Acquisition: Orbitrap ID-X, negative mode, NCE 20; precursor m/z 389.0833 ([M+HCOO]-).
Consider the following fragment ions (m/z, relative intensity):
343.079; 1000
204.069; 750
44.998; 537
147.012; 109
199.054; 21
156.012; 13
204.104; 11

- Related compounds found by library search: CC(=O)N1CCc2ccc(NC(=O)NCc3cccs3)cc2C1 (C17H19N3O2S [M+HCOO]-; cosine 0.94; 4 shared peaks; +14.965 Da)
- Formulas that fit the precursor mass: C16H21ClO4S (+0.6 ppm), C8H16F4N2O8 (+2.4 ppm), C10H16F3N4O4P (-3.0 ppm), C14H20N2O4S2 (-3.9 ppm), C12H14F2N6O2S (-4.7 ppm); 47 CHNOPSFCl formulas within 5 ppm
- Neutral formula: C14H20N2O4S2
- What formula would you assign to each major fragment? 343.079 C14H19N2O4S2-; 204.069 C8H14NO3S-; 147.012 C5H7O3S-
- 2D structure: O=C(NCc1cccs1)N1CCOC2(CCS(=O)(=O)CC2)C1
